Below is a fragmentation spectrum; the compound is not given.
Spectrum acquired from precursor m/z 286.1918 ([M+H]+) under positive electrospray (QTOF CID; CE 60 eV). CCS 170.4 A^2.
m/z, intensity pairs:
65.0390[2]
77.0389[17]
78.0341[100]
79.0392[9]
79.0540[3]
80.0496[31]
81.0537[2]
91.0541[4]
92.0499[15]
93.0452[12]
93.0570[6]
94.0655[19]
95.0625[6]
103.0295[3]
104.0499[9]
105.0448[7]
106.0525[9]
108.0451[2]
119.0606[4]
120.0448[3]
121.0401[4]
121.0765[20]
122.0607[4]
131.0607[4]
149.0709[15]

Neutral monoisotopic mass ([M+H]+): 286.1918 - 1.0073 = 285.1845 Da
Formula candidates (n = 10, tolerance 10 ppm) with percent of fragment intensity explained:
C17H23N3O +1.4 ppm, 94%
C14H24FN3O2 -2.6 ppm, 81%
C15H28NO2P -4.4 ppm, 67%
C16H28ClNO -5.0 ppm, 20%
C10H20FN9 +6.9 ppm, 88%
Annotation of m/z 122.0607 as C7H8NO+ requires C17H23N3O; C10H20FN9 cannot supply it.
The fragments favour C17H23N3O (+1.4 ppm; RDBE 8).
Observed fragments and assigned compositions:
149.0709 C8H9N2O+, loss of C9H15N
121.0765 C7H9N2+, loss of C10H15NO
94.0655 C6H8N+, loss of C11H16N2O
92.0499 C6H6N+, loss of C11H18N2O
80.0496 C5H6N+, loss of C12H18N2O
78.0341 C5H4N+, loss of C12H20N2O
77.0389 C6H5+, loss of C11H19N3O
The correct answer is 3-{1-cyclopropyl-2-azaspiro[3.3]heptane-2-carbonyl}-N,N-dimethylpyridin-2-amine, C17H23N3O, SMILES CN(C)c1ncccc1C(=O)N1CC2(CCC2)C1C1CC1.
